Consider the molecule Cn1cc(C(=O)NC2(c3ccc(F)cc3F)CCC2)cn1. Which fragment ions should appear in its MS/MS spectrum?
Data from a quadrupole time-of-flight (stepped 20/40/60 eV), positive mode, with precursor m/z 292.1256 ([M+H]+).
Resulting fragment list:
83.0601;0.063 (C4H7N2+)
99.0234;0.042
109.0403;0.401 (C5H5N2O+)
119.0301;0.149
126.0666;0.658 (C5H8N3O+)
127.0357;1.000 (C7H5F2+)
139.0364;0.235 (C8H5F2+)
146.0524;0.024
147.0597;0.067 (C10H8F+)
151.0355;0.023 (C9H5F2+)
152.0427;0.047 (C9H6F2+)
167.0672;0.697 (C10H9F2+)
